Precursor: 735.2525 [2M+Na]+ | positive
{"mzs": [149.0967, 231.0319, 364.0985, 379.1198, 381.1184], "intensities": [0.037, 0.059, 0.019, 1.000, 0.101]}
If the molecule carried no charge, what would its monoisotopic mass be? 356.1307. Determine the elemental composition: C18H20N4O2S. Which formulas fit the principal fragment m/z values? 379.1198 C18H20N4NaO2S+; 231.0319 C8H8N4NaOS+; 149.0967 C10H13O+. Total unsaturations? 11. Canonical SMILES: COc1ccc(C)cc1C(C)NC(=O)c1csc(-c2cnn(C)c2)n1. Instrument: Bruker timsTOF Pro 2. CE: 60 eV. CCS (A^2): 278.9.
